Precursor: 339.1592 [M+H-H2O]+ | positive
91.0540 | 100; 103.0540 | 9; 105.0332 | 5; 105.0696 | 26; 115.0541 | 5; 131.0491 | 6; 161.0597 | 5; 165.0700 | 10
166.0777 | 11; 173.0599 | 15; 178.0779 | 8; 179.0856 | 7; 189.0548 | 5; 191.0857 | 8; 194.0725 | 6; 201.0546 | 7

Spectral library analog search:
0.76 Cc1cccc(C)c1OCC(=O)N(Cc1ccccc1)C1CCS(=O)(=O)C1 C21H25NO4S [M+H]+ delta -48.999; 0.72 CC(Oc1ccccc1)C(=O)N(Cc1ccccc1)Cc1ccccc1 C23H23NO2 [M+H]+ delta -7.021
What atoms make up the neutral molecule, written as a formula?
C21H24O5
Fragment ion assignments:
201.0546 C12H9O3+; 191.0857 C15H11+; 179.0856 C14H11+; 178.0779 C14H10+; 173.0599 C11H9O2+; 105.0696 C8H9+; 103.0540 C8H7+; 91.0540 C7H7+
Telltale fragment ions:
91.0540 = benzyl/tropylium
DBE:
10
Structural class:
Stilbenes
Elucidated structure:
COc1cc(CCc2ccccc2)c(C(=O)O)c2c1CC(C(C)(C)O)O2
Instrument:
Orbitrap ID-X
Collision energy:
NCE 60
